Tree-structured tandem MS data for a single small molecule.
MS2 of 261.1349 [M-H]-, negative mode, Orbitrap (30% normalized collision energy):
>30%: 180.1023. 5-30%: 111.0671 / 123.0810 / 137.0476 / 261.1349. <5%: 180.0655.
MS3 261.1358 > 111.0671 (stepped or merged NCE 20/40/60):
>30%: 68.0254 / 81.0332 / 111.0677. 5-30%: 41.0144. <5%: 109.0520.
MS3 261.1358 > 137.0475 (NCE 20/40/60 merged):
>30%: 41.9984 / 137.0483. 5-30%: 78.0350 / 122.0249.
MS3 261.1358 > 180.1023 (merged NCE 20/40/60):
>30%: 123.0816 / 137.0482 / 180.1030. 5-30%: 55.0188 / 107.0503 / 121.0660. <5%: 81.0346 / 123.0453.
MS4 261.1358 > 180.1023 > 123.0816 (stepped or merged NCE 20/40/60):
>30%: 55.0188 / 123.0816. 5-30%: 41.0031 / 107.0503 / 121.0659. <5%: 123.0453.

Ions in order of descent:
C13H17N4O2- -(C9H10O2)-> C4H7N4-
C13H17N4O2- -(C8H12O)-> C5H5N4O-
C13H17N4O2- -(C3H3N3)-> C10H14NO2- -(C2H3NO)-> C8H11O-
formula	C13H18N4O2
smiles	Cc1oc(C(C)C)cc1C(=O)N(C)Cc1ncn[nH]1
